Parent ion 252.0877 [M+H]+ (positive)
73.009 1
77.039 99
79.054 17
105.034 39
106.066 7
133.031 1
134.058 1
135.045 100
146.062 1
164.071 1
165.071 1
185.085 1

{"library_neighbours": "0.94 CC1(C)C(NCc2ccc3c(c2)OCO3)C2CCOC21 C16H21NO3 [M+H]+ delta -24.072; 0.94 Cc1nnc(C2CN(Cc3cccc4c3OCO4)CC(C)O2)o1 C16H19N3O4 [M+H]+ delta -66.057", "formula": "C12H13NO5", "diagnostic_ions": "135.045 = methylenedioxybenzyl or methoxybenzoyl; 77.039 = phenyl", "smiles": "O=C(O)CCNC(=O)Cc1ccc2c(c1)OCO2", "instrument": "Bruker timsTOF Pro 2", "collision_energy": "60 eV", "ccs": "156.1"}
